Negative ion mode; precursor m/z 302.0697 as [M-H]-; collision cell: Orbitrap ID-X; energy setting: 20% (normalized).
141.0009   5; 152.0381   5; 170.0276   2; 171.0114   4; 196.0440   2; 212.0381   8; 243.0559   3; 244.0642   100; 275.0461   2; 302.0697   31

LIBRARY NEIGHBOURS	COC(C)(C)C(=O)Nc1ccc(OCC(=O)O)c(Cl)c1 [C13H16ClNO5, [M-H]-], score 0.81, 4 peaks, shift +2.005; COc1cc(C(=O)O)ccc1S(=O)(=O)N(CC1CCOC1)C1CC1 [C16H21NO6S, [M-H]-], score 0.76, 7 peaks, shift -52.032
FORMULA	C12H17NO6S
FRAGMENTS	244.0642 C10H14NO4S-, 212.0381 C9H10NO3S-, 171.0114 C7H7O3S-, 152.0381 C4H10NO3S-, 141.0009 C6H5O2S-
SMILES	COCCN(C)S(=O)(=O)c1ccc(C(=O)O)cc1OC
